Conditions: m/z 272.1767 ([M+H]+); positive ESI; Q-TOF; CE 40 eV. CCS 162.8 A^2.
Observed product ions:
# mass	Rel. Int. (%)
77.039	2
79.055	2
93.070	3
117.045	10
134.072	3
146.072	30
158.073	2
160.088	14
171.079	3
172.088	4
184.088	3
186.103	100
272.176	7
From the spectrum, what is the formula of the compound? C16H21N3O. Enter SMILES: Cc1nc(N2CCCC2C2CCCOC2)ccc1C#N.
